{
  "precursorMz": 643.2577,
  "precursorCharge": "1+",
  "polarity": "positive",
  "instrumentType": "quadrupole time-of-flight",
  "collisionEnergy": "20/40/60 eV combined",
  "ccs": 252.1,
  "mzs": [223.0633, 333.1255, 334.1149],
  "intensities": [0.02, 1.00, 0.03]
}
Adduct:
[2M+Na]+
Identify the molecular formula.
C15H22N2O3S
